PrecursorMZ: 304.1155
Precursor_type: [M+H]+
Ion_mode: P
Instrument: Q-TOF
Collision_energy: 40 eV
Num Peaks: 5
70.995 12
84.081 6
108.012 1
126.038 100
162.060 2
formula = C12H21N3O2S2
smiles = C1(NCc2csc(CC)n2)CCN(S(C)(=O)=O)CC1
